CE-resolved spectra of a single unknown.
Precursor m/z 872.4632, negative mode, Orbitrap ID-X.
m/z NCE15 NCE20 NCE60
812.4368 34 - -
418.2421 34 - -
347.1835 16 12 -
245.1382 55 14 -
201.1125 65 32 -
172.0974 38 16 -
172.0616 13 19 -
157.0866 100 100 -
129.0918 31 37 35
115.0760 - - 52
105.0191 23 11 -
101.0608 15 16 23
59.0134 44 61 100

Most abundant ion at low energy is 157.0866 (C8H13O3-); at high energy it is 59.0134 (C2H3O2-).
Ion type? [M+HCOO]-
Suggest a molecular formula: C42H69NO15
Proposed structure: C(C)(C)CC(=O)OC1C(C)OC(OC2C(C)OC(OC3C(CC=O)CC(C)C(O)C=CC=CCC(C)OC(=O)CC(OC(C)=O)C3OC)C(O)C2N(C)C)CC1(C)O
Putative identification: josamycin
